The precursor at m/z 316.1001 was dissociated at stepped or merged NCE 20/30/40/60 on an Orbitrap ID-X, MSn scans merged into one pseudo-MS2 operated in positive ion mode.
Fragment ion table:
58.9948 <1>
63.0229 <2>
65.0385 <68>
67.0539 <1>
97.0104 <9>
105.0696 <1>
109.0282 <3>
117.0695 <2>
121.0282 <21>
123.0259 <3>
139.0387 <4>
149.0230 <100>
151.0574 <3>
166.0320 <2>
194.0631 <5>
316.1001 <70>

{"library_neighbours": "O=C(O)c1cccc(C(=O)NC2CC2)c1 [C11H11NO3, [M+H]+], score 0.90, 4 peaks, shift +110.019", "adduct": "[M+H]+", "neutral_mass": "315.0929", "candidate_formulas": "C17H17NO3S (-0.3 ppm), C10H17N7OS2 (-2.5 ppm), C18H10FN5 (+2.5 ppm), C11H20Cl2FN3O2 (+3.7 ppm), C12H12F3N5O2 (-4.7 ppm); 25 CHNOPSFCl formulas within 5 ppm", "formula": "C17H17NO3S", "fragments": "194.0631 C10H12NOS+; 149.0230 C8H5O3+; 121.0282 C7H5O2+; 97.0104 C5H5S+; 65.0385 C5H5+", "smiles": "C1CC(c2cccs2)CCN1C(=O)c1ccc2c(c1)OCO2"}
